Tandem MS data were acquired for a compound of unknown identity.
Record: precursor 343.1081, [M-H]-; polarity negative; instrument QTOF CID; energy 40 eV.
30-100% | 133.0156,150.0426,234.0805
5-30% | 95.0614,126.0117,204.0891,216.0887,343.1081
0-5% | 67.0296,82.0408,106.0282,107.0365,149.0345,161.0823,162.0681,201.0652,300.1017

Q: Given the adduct [M-H]-, what is the neutral mass? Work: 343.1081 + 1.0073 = 344.1154 Da.
formula_candidates=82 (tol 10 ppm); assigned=C16H17ClN6O; error=+0.4 ppm; rdbe=11
Candidate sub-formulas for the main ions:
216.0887 C10H10N5O-, loss of C6H6ClN
204.0891 C9H10N5O-, loss of C7H6ClN
150.0426 C5H4N5O-, loss of C11H12ClN
133.0156 C5HN4O-, loss of C11H15ClN2
126.0117 C6H5ClN-, loss of C10H11N5O
107.0365 C4H3N4-, loss of C12H13ClN2O
95.0614 C5H7N2-, loss of C11H9ClN4O
So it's O=c1nc(NC2CCN(c3ccc(Cl)cc3)CC2)[nH]c2[nH]ncc12, which fits C16H17ClN6O.
